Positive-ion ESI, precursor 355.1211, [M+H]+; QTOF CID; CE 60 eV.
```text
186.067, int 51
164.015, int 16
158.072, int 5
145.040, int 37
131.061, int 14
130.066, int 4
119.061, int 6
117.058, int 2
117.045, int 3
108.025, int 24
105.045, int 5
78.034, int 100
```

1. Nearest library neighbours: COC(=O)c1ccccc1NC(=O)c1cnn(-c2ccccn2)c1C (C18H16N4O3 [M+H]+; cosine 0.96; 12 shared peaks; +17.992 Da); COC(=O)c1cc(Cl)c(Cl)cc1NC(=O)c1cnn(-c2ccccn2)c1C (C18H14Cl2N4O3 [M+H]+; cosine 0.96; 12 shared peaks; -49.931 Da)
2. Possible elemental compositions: C11H21F3O9 (+0.2 ppm), C18H15FN4O3 (+2.8 ppm), C10H16F6N4O3 (+3.3 ppm), C13H15F5N4O2 (+6.5 ppm), C21H22OS2 (+7.4 ppm); 94 CHNOPSFCl formulas within 10 ppm
3. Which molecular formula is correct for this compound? C18H15FN4O3
4. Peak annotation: 164.015 C8H3FNO2+, 108.025 C6H3FN+, 78.034 C5H4N+
5. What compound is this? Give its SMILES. COC(=O)c1cc(F)ccc1NC(=O)c1cnn(-c2ccccn2)c1C
